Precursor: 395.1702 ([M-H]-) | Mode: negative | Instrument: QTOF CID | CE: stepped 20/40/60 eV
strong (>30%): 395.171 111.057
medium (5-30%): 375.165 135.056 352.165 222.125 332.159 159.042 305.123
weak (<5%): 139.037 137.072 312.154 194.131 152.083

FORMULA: C19H23F3N4O2
SMILES: CC(C)c1nc(C2(NC(=O)NC(c3ccccc3)C(F)(F)F)CCCC2)no1
